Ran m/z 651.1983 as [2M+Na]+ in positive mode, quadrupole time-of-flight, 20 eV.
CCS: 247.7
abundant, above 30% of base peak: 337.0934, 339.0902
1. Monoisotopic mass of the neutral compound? 314.1033
2. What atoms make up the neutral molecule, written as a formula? C14H19ClN2O4
3. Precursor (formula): C28H38Cl2N4NaO8+
